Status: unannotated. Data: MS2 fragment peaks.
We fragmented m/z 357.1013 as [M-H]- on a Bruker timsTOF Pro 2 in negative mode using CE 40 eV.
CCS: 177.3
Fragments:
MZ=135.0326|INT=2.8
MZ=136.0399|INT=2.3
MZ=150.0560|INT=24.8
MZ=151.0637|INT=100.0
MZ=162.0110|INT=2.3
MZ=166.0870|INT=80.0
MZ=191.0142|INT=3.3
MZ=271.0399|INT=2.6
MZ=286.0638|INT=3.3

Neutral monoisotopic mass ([M-H]-): 357.1013 + 1.0073 = 358.1086 Da
104 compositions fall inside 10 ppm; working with C19H19ClN2O3 (+0.4 ppm; RDBE 11).
Identify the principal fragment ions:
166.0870 C9H12NO2-, loss of C10H6ClNO
150.0560 C8H8NO2-, loss of C11H10ClNO
Substructures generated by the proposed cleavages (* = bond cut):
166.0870 *N(C)c1cc(OC)cc(OC)c1
Matched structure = 2-(5-chloro-1H-indol-3-yl)-N-(3,5-dimethoxyphenyl)-N-methylacetamide, C19H19ClN2O3, COc1cc(OC)cc(N(C)C(=O)Cc2c[nH]c3ccc(Cl)cc23)c1
